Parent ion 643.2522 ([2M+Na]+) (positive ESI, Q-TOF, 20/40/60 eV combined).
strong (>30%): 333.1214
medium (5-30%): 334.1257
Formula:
C18H18N2O3
Fragment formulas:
333.1214 C18H18N2NaO3+
From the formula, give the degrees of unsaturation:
11
